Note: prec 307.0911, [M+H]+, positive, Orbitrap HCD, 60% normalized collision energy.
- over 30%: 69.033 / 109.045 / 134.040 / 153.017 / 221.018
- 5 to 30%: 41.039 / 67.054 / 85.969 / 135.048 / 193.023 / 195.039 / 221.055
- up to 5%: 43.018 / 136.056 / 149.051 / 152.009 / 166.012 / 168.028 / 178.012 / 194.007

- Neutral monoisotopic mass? 306.0838
- Base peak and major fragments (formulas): 221.018 C10H6FN2OS+, 109.045 C7H6F+, 69.033 C4H5O+
- Interpret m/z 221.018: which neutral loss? C5H10O
- Top-ranked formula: C15H15FN2O2S
- How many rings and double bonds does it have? 9
- What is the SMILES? C(=O)(Nc1ncc(-c2ccc(F)cc2)s1)C1CCOC1C
